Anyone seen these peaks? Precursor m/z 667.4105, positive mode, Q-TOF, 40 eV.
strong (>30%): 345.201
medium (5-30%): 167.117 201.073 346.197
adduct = [2M+Na]+
neutral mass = 322.2117
formula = C15H26N6O2
smiles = CC1CN(CCNC(=O)Nc2cc3n(n2)CCN(C)C3)CCO1
